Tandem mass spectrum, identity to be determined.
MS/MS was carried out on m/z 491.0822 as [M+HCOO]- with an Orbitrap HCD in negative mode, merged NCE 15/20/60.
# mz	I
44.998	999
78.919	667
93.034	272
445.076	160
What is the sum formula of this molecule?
C21H23BrN2O4
Suggested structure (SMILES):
COc1ccc(Br)c(C(=O)NCC2CCN(C(=O)Oc3ccccc3)CC2)c1
